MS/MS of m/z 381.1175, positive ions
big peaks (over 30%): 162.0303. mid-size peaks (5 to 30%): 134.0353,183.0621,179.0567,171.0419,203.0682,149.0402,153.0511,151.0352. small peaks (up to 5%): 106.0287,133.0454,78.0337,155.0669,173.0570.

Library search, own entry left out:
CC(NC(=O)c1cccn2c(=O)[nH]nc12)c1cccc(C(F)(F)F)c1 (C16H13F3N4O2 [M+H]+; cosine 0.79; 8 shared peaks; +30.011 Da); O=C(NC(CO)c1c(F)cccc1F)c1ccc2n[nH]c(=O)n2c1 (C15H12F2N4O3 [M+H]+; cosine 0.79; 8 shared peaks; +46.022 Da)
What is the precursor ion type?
[M+H]+
Formulas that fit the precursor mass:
C17H15F3N4O3 (+1.6 ppm), C11H20ClF3N4O5 (+7.3 ppm), C17H21ClN4O2S (+7.5 ppm), C14H25Cl2F3N2S (+9.1 ppm), C13H20N2O11 (+9.2 ppm); 153 CHNOPSFCl formulas within 10 ppm
Which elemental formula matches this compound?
C17H15F3N4O3
What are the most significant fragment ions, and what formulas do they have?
203.0682 C10H10F3O+, 183.0621 C10H9F2O+, 179.0567 C7H7N4O2+, 171.0419 C9H6F3+, 162.0303 C7H4N3O2+, 153.0511 C9H7F2+, 151.0352 C9H5F2+, 134.0353 C6H4N3O+
Proposed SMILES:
COCC(NC(=O)c1ccc2n[nH]c(=O)n2c1)c1cccc(C(F)(F)F)c1
Which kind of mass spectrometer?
Bruker timsTOF Pro 2
Collision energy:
40 eV
CCS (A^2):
191.4
